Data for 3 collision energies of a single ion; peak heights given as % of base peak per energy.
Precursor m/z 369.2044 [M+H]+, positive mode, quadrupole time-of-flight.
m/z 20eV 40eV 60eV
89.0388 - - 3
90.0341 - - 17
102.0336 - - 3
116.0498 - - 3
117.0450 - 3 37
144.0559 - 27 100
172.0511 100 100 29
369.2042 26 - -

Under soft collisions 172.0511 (C9H6N3O+) leads; under hard collisions 144.0559 (C8H6N3+) leads.
1. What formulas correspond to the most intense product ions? 172.0511 C9H6N3O+; 144.0559 C8H6N3+; 117.0450 C7H5N2+; 90.0341 C6H4N+
2. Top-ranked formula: C19H24N6O2
3. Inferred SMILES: CC(C)CN1CC2CN(C(=O)c3ccc(-c4ncn[nH]4)cc3)CCN2C1=O
